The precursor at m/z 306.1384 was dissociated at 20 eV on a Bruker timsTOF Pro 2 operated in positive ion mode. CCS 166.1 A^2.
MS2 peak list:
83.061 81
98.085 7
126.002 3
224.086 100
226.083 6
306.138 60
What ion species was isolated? [M+H]+. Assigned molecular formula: C14H19N5OS. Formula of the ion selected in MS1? C14H20N5OS+. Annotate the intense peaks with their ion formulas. 224.086 C10H14N3OS+, 98.085 C5H10N2+, 83.061 C4H7N2+. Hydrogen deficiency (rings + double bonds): 8. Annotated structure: Cc1nscc1C(=O)N1CCN(C)C(c2nccn2C)C1.
